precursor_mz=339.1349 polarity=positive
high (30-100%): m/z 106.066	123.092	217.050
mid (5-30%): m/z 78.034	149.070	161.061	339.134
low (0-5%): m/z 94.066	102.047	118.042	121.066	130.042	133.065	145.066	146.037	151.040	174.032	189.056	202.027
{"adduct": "[M+H]+", "candidate_formulas": "C17H23O5P (-2.0 ppm), C19H18N2O4 (+2.9 ppm), C9H17ClF2N10 (-5.3 ppm), C14H24FO6P (-5.4 ppm); 70 CHNOPSFCl formulas within 10 ppm", "formula": "C19H18N2O4", "rdbe": "12", "groups": "amide; methoxy; benzene ring; pyridine", "smiles": "COc1ccc2c(CC(=O)NCCc3ccccn3)cc(=O)oc2c1", "instrument": "Bruker timsTOF Pro 2", "collision_energy": "20/40/60 eV combined", "ccs": "181.4"}
